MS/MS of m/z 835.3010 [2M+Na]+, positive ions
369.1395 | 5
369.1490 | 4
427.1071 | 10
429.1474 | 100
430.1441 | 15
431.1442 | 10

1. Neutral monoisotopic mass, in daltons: 406.1562
2. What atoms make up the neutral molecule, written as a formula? C20H26N2O5S
3. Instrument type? Bruker timsTOF Pro 2
4. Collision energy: 40 eV
5. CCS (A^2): 275.4
